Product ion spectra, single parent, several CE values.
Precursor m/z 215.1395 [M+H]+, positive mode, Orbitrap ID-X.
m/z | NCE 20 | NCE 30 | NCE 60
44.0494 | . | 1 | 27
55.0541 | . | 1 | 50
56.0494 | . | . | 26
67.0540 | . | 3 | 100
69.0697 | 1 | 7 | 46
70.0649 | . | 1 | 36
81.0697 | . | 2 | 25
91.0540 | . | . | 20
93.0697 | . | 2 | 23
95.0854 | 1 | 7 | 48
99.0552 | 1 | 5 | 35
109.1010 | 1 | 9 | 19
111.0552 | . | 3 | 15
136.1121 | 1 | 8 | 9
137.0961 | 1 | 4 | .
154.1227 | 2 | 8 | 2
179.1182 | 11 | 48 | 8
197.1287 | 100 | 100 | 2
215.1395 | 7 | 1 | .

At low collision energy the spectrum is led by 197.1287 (C10H17N2O2+); at high energy, 67.0540 (C5H7+) takes over.
1. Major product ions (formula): 197.1287 C10H17N2O2+, 179.1182 C10H15N2O+, 111.0552 C5H7N2O+, 109.1010 C8H13+, 99.0552 C4H7N2O+, 95.0854 C7H11+, 93.0697 C7H9+, 91.0540 C7H7+
2. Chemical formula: C10H18N2O3
3. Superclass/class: Lipids and lipid-like molecules > Fatty Acyls > Fatty acids and conjugates
4. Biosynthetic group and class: Alkaloids > Histidine alkaloids > Imidazole alkaloids
5. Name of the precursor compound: d-Desthiobiotin
6. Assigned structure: CC1NC(=O)NC1CCCCCC(=O)O
